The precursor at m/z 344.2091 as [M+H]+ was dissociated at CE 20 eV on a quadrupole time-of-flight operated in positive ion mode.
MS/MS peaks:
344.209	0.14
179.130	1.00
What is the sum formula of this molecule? C18H25N5O2
SMILES: CCc1nc(CN2CCCC2C(=O)Nc2cc(C)ccc2OC)n[nH]1
Any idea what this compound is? 1-[(5-ethyl-1H-1,2,4-triazol-3-yl)methyl]-N-(2-methoxy-5-methylphenyl)pyrrolidine-2-carboxamide
